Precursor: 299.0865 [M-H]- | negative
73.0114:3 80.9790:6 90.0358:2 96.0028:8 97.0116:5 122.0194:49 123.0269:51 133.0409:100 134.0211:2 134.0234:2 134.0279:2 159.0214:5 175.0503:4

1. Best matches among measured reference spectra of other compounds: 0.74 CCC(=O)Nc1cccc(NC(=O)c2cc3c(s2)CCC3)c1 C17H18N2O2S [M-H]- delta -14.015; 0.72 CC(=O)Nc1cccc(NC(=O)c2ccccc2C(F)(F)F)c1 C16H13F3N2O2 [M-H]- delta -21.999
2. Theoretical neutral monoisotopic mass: 300.0932
3. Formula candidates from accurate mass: C12H19ClF2O4 (-0.7 ppm), C14H10F2N6 (+0.9 ppm), C10H15F3N2O5 (+1.6 ppm), C16H16N2O2S (+1.8 ppm); 49 CHNOPSFCl formulas within 10 ppm
4. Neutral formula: C16H16N2O2S
5. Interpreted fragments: 133.0409 C7H5N2O-, 123.0269 C7H7S-, 122.0194 C7H6S-, 96.0028 C5H4S-, 80.9790 C4HS-
6. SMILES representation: c1(NC(=O)c2sccc2C2CC2)cccc(NC(C)=O)c1
7. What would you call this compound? 3-cyclopropyl-N-(3-acetamidophenyl)thiophene-2-carboxamide
8. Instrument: Bruker timsTOF Pro 2
9. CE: 60 eV
10. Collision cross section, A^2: 176.2
